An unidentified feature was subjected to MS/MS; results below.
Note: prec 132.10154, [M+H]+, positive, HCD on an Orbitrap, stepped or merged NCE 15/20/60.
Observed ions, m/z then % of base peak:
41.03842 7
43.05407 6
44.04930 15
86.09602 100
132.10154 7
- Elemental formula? C6H13NO2
- What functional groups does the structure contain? carboxylic acid, primary amine
- Putative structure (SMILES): CC(C)CC(N)C(=O)O
- What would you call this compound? L-leucine
- Detected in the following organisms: Caenorhabditis elegans, Homo sapiens, Saccharomyces cerevisiae and 16 more
